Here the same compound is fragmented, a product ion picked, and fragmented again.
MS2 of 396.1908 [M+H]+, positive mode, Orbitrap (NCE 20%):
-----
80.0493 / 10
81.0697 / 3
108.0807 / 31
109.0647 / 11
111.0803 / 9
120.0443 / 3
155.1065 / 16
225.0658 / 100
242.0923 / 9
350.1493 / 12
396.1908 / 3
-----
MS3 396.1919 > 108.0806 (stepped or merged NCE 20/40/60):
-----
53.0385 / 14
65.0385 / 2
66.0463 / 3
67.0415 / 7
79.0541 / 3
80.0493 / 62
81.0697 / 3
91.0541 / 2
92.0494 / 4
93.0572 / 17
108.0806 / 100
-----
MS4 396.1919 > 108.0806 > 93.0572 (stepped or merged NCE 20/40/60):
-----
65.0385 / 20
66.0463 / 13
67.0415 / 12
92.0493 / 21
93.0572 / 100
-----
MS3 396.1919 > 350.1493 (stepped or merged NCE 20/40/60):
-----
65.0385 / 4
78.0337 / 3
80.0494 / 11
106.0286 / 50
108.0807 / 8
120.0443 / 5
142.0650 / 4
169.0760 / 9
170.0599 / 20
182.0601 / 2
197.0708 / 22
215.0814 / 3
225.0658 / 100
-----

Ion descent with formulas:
C22H26N3O4+ -(C15H16N2O4)-> C7H10N+ -(CH3)-> C6H7N+
C22H26N3O4+ -(C2H6O)-> C20H20N3O3+
{"formula": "C22H25N3O4", "smiles": "CCOC1CC(NC(=O)c2cccc(NC(=O)c3cccnc3)c2)C12CCCO2"}
